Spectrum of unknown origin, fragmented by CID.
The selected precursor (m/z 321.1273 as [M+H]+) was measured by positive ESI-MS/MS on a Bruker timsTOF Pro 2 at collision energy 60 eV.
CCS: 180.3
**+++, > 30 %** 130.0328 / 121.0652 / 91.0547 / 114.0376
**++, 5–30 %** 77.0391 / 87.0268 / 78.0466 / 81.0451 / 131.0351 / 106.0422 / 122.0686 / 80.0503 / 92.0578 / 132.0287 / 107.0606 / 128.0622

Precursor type [M+H]+; M(neutral) = 321.1273 - 1.0073 = 320.1200 Da.
Of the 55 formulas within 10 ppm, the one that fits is C16H20N2O3S (+1.7 ppm, RDBE 8).
Assigned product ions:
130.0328 C5H8NOS+, loss of C11H13NO2
121.0652 C8H9O+, loss of C8H12N2O2S
114.0376 C5H8NS+, loss of C11H13NO3
91.0547 C7H7+, loss of C9H14N2O3S; benzyl/tropylium
77.0391 C6H5+, loss of C10H16N2O3S; phenyl
Structure: COc1cccc(CNC(=O)CCn2c(C)c(C)sc2=O)c1 (C16H20N2O3S).
